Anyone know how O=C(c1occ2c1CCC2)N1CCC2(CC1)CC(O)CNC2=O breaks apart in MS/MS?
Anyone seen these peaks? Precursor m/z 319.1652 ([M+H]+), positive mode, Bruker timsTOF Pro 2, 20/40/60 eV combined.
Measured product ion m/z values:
Dominant (>30%)	135.044 [C8H7O2+]; 211.108 [C10H15N2O3+]; 319.166 [C17H23N2O4+]
Intermediate (5-30%)	77.039 [C6H5+]; 168.102 [C9H14NO2+]
Minor (<5%)	79.055 [C6H7+]; 94.066 [C6H8N+]; 155.082 [C7H11N2O2+]; 167.119 [C9H15N2O+]
Ion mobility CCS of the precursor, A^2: 174.8
